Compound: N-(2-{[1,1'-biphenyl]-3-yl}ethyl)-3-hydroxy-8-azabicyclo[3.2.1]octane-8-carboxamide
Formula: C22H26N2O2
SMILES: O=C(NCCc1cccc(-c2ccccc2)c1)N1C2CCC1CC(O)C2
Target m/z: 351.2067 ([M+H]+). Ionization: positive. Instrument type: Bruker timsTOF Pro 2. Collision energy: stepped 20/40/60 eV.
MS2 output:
m/z 77.039 [238] = C6H5+, 84.081 [100] = C5H10N+, 91.055 [268] = C7H7+, 93.071 [636] = C7H9+, 111.081 [44] = C7H11O+, 128.108 [398] = C7H14NO+, 136.077 [96] = C8H10NO+, 154.087 [354] = C8H12NO2+, 165.071 [81] = C13H9+, 166.078 [88] = C13H10+, 181.102 [51] = C14H13+, 351.207 [999] = C22H27N2O2+
CCS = 183.1
